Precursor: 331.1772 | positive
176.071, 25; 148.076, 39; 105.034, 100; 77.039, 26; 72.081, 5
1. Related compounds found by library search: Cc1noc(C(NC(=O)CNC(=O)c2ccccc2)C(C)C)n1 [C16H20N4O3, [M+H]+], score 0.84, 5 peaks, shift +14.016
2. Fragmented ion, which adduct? [M+H]+
3. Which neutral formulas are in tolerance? C17H22N4O3 (+2.2 ppm), C15H24F2N4S (+2.9 ppm), C14H26ClF3N2O (+4.1 ppm); 39 CHNOPSFCl formulas within 10 ppm
4. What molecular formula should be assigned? C17H22N4O3
5. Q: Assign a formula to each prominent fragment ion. 176.071 C10H10NO2+, 148.076 C9H10NO+, 105.034 C7H5O+, 77.039 C6H5+, 72.081 C4H10N+
6. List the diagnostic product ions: 105.034 = benzoyl, 77.039 = phenyl
7. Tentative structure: Cc1noc(C(NC(=O)C(C)NC(=O)c2ccccc2)C(C)C)n1
8. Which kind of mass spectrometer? Bruker timsTOF Pro 2
9. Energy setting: stepped 20/40/60 eV
10. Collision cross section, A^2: 177.2
